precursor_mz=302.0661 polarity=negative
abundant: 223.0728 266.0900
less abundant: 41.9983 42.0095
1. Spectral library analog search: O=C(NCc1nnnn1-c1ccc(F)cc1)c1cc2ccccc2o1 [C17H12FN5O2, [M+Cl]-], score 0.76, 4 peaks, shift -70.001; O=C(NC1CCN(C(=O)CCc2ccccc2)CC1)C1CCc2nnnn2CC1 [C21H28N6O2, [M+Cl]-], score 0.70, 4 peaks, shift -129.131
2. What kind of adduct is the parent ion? [M+Cl]-
3. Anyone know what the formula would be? C10H13N5O4
4. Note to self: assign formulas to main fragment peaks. 266.0900 C10H12N5O4-, 223.0728 C10H11N2O4-, 42.0095 N3-, 41.9983 CNO-
5. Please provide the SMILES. Cc1cn(C2CC(N=[N+]=[N-])C(CO)O2)c(=O)[nH]c1=O
6. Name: zidovudine [azt]
7. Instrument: Orbitrap ID-X
8. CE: NCE 20
